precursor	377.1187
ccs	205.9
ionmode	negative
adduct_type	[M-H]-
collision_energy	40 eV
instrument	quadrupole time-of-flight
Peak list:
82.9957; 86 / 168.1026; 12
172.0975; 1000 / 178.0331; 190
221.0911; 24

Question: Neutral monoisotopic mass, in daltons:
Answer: 378.1249
Question: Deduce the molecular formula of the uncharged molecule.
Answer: C18H22N2O5S
Question: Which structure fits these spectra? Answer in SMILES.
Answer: Cc1oc(-c2cccs2)nc1CC(=O)N(CCC(=O)O)CC1CCCO1
Question: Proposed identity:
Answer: 3-{2-[5-methyl-2-(thiophen-2-yl)-1,3-oxazol-4-yl]-N-[(oxolan-2-yl)methyl]acetamido}propanoic acid
